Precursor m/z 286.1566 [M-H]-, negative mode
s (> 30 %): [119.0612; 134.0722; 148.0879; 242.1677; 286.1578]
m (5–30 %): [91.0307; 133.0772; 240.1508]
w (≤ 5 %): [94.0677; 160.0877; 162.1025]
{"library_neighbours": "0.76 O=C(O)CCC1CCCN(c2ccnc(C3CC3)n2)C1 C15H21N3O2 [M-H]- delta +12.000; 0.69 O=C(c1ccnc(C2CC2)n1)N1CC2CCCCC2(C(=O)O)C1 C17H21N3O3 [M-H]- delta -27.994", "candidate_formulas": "C8H23ClFN7O (+0.7 ppm), C16H21N3O2 (+1.7 ppm), C15H26ClNO2 (-4.6 ppm), C11H21F4N3O (+6.3 ppm), C13H25N3O2S (-10.0 ppm); 14 CHNOPSFCl formulas within 10 ppm", "formula": "C16H21N3O2", "fragments": "242.1677 C15H20N3-, 148.0879 C8H10N3-, 134.0722 C7H8N3-", "neutral_losses": "CO2 (carbon dioxide) to 242.1677", "groups": "carboxylic acid; pyrimidine", "smiles": "O=C(O)C1CC2CCC1CN(c1ccnc(C3CC3)n1)C2", "instrument": "Bruker timsTOF Pro 2", "collision_energy": "40 eV", "ccs": "176.8"}
